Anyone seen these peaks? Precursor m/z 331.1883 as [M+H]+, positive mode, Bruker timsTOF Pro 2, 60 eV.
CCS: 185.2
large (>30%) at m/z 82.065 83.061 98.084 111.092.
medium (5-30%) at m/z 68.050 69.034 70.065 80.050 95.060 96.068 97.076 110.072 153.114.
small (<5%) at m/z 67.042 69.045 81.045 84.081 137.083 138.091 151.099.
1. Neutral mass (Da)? 330.1804
2. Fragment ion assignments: 111.092 C6H11N2+, 98.084 C5H10N2+, 97.076 C5H9N2+, 83.061 C4H7N2+, 82.065 C5H8N+
3. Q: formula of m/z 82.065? C5H8N+
4. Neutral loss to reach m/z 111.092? C10H12N4O2
5. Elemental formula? C16H22N6O2
6. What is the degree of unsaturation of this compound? 9
7. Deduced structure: C1CC1c1nc(CN2CCN(Cc3noc(C4CC4)n3)CC2)no1
